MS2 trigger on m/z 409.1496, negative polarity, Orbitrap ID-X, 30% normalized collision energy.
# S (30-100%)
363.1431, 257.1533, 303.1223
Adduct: [M+HCOO]-
Neutral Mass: 364.1522
Formula: C19H24O7
Fragments: 363.1431 C19H23O7-; 303.1223 C17H19O5-; 257.1533 C17H21O2-
Rdbe: 8
Class: Diterpenoids
Smiles: C=C1CC23CC1CCC2C12OC(=O)C(C)(C(O)C(O)C1O)C2C3C(=O)O
Name: Gibberellin A79
